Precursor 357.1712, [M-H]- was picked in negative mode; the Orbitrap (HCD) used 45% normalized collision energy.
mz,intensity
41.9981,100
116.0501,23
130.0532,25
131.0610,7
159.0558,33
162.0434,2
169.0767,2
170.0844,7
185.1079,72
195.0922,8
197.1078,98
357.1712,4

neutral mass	358.1794
precursor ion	C22H21N4O-
formula	C22H22N4O
groups	amide, nitrile, benzene ring, piperidine, imidazole
name	4-{4-[(1H-1,3-benzodiazol-2-yl)methyl]piperidine-1-carbonyl}-3-methylbenzonitrile
smiles	Cc1cc(C#N)ccc1C(=O)N1CCC(Cc2nc3ccccc3[nH]2)CC1
